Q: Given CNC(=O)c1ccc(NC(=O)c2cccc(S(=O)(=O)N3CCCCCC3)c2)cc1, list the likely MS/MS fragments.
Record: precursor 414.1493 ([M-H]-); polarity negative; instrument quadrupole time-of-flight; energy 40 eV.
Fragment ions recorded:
- 118.0304 | 46.6
- 162.0595 | 54.3
- 175.0513 | 79.2
- 195.0690 | 14.7
- 251.0822 | 3.9
- 252.0905 | 100.0
- 414.1520 | 81.2
CCS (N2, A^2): 208.7
